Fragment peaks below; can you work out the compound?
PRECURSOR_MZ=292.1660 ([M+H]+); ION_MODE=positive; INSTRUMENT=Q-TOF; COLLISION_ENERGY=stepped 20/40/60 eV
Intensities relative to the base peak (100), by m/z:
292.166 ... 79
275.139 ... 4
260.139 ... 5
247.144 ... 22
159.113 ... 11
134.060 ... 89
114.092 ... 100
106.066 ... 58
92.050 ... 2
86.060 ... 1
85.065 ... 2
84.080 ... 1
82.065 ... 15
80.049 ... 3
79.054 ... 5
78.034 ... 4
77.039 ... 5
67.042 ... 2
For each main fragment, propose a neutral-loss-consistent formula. 260.139 C14H18N3O2+; 247.144 C14H19N2O2+; 159.113 C7H15N2O2+; 134.060 C8H8NO+; 114.092 C6H12NO+; 106.066 C7H8N+; 82.065 C5H8N+; 77.039 C6H5+. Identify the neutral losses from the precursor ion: CH4O (methanol) to 260.139; CH3NO (formamide (or NH3 + CO)) to 247.144. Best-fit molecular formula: C15H21N3O3. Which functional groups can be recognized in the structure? amide, methoxy, pyridine, pyrrolidine. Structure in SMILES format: COCC1(C(N)=O)CCCN1C(=O)Cc1cccnc1C.
